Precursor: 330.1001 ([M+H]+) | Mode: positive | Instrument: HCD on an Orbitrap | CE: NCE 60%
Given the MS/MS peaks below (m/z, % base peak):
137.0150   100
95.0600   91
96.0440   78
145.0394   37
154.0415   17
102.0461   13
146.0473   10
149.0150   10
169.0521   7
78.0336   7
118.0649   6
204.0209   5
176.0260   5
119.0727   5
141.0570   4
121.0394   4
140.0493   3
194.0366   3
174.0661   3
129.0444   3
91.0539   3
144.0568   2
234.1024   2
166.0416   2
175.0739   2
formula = C17H16ClN3O2
smiles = COC(CNc1cc(=O)n2ccccc2n1)c1ccccc1Cl
